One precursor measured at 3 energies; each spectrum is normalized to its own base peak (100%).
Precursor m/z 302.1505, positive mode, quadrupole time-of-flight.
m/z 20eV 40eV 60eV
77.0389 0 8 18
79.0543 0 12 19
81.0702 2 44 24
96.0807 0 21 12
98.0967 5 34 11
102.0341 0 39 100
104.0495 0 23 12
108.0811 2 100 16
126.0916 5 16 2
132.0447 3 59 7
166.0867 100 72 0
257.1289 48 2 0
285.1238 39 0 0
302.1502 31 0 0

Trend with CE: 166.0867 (C9H12NO2+) dominant early, 102.0341 (C7H4N+) dominant late.
1. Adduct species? [M+H]+
2. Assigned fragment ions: 285.1238 C16H17N2O3+; 257.1289 C15H17N2O2+; 166.0867 C9H12NO2+; 132.0447 C8H6NO+; 126.0916 C7H12NO+; 108.0811 C7H10N+; 104.0495 C7H6N+; 102.0341 C7H4N+
3. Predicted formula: C16H19N3O3
4. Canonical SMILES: CC1CCC(C(N)=O)CN1C(=O)COc1ccc(C#N)cc1
